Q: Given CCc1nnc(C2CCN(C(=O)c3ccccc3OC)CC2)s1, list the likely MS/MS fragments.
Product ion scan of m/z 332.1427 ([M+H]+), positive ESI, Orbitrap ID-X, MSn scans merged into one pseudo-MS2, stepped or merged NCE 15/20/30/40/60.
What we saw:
- Major: 77.038; 92.026; 95.049; 135.044
- Moderate: 51.023; 64.031; 65.038; 91.054
